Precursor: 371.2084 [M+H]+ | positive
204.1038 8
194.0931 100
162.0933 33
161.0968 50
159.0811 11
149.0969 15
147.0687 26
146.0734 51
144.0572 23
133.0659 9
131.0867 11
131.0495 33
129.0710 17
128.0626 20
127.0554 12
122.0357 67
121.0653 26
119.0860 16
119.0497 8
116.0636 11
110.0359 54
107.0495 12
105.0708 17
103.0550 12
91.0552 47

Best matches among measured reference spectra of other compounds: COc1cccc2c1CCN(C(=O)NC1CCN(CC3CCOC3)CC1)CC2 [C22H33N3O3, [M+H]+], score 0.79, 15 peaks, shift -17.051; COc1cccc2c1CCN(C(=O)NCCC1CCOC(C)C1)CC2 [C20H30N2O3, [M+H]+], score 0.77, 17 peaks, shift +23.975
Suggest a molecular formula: C20H26N4O3
Is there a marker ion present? 91.0552 = benzyl/tropylium
What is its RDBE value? 10
Functional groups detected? methoxy, urea, benzene ring, pyrazole
Write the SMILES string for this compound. C1CN(C(=O)Nc2ccnn2CC2CCOC2)CCc2c1cccc2OC
Instrument: Bruker timsTOF Pro 2
Which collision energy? 60 eV
Collision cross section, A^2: 263.5
